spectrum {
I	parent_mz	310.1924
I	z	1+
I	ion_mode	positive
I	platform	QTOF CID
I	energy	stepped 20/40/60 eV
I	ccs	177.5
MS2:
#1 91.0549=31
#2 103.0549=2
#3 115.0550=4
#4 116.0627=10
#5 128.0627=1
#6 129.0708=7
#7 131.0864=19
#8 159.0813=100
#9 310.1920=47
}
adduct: [M+H]+
precursor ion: C19H24N3O+
formula: C19H23N3O
groups: amide, benzene ring, piperidine, pyrazole
smiles: O=C(c1ccc2c(c1)CCCC2)N1CCCC(c2ccn[nH]2)C1
